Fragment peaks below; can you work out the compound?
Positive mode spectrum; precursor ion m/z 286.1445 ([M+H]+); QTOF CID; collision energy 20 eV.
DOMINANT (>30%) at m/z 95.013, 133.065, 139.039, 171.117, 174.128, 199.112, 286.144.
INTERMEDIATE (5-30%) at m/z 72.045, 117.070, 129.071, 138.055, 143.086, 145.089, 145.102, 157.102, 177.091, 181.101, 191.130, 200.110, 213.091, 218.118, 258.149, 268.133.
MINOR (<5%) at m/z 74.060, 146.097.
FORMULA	C17H19NO3
SMILES	CCc1ccc(C2CN(C(=O)c3ccco3)CCO2)cc1
